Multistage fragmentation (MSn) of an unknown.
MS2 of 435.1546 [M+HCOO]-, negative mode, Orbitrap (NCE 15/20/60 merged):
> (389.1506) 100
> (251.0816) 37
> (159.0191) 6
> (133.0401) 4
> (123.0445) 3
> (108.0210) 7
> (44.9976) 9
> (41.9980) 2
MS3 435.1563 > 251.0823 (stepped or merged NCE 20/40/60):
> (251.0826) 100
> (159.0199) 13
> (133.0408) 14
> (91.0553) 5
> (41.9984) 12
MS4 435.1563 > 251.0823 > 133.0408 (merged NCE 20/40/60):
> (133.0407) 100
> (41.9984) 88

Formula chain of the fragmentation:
C24H23N2O6- -(C9H12O4)-> C15H11N2O2- -(C8H6O)-> C7H5N2O-
Formula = C23H22N2O4
Name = 2,6-dimethoxy-N-{3-[(2-methylbenzoyl)amino]phenyl}benzamide
Smiles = COc1cccc(OC)c1C(=O)Nc1cccc(NC(=O)c2ccccc2C)c1
